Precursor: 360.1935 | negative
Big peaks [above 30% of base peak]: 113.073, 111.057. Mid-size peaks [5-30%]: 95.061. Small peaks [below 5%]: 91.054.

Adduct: [M+HCOO]-
Neutral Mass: 315.1947
Formula: C18H25N3O2
Fragments: 113.073 C5H9N2O-, 111.057 C5H7N2O-, 95.061 C5H7N2-, 91.054 C7H7-
Smiles: O=C(CNC(=O)NCC1(Cc2ccccc2)CCC1)NC1CC1
Instrument: Bruker timsTOF Pro 2
Collision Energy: 60 eV
Ccs: 190.5
